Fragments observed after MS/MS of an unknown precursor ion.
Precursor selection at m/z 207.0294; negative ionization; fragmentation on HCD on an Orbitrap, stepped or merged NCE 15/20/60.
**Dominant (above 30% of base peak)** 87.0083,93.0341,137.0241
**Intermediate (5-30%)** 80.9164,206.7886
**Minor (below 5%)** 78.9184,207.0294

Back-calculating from [M-H]-, 207.0294 + 1.0073 yields a neutral mass of 208.0367 Da.
Against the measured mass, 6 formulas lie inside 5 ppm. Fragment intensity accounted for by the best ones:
C8H10F2O2S -1.3 ppm, 95%
C5H9ClN4O3 +1.7 ppm, 81%
C10H8O5 -2.4 ppm, 95%
C6H4F4N4 -2.6 ppm, 0%
C11H9FOS +4.1 ppm, 14%
Candidate C10H8O5 preferred (-2.4 ppm, RDBE 7); candidates such as C8H10F2O2S achieve the same coverage only with more heteroatom kinds.
Explaining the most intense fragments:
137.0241 C7H5O3-, loss of C3H2O2
93.0341 C6H5O-, loss of C4H2O4
87.0083 C3H3O3-, loss of C7H4O2
Suggested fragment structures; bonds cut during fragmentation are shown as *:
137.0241 *Oc1ccccc1C(=O)O
93.0341 *Oc1ccccc1*
87.0083 *OC(=O)C(C)=O
Output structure O=C(Oc1ccccc1C(=O)O)C(C)=O, formula C10H8O5.
